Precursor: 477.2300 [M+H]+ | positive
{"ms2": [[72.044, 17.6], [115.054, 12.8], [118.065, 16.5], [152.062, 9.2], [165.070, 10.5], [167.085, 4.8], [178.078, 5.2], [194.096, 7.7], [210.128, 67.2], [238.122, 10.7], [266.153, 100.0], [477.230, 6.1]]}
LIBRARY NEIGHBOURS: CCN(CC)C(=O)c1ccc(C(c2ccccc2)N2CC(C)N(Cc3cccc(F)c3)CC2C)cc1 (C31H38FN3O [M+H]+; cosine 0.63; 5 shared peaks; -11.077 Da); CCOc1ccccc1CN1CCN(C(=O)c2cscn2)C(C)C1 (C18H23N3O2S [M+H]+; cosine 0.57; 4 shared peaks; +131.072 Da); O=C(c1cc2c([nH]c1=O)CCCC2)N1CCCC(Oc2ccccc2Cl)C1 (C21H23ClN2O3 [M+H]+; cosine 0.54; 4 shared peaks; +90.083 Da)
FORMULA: C29H33ClN2O2
PRECURSOR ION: C29H34ClN2O2+
FRAGMENTS: 266.153 C18H20NO+, 210.128 C15H16N+, 72.044 C3H6NO+
NAME: loperamide
SMILES: C1CC(O)(c2ccc(Cl)cc2)CCN1CCC(C(=O)N(C)C)(c1ccccc1)c1ccccc1
INSTRUMENT: Orbitrap ID-X, MSn scans merged into one pseudo-MS2
COLLISION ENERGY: NCE 20/30/40/60 merged
